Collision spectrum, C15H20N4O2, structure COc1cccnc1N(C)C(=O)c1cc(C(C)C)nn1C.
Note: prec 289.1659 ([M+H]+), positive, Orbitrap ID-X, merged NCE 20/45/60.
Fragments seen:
289.166;100 C15H21N4O2+,151.086;66 C8H11N2O+,78.034;36 C5H4N+,165.066;34 C8H9N2O2+,164.118;25 C9H14N3+,96.044;20 C5H6NO+,108.044;16 C6H6NO+,150.042;12 C7H6N2O2+,81.045;9 C4H5N2+,109.040;7 C5H5N2O+,123.092;6 C7H11N2+,134.071;5 C7H8N3+,137.071;5 C7H9N2O+,122.071;5 C6H8N3+,123.055;4 C6H7N2O+,108.068;4 C6H8N2+,154.074;3,109.076;3 C6H9N2+,149.095;3 C8H11N3+,169.097;3
